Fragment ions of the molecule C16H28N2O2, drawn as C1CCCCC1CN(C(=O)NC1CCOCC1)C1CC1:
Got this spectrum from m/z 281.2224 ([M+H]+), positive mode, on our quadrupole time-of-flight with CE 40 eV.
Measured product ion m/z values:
- +++, > 30 %: 97.1014 / 154.1593
- ++, 5–30 %: 69.0704 / 72.0811 / 95.0858
- +, ≤ 5 %: 67.0542
CCS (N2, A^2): 170.9
